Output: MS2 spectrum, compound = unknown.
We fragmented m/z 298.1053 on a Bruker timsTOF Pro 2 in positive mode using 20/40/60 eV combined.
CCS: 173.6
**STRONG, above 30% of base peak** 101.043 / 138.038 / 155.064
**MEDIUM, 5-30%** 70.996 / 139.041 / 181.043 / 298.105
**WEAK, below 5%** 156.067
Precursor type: [M+H]+
What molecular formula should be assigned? C13H19N3OS2
Structure, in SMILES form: n1c(CNC(=O)NC2CCCSC2)csc1C1CC1
Known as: 3-[(2-cyclopropyl-1,3-thiazol-4-yl)methyl]-1-(thian-3-yl)urea
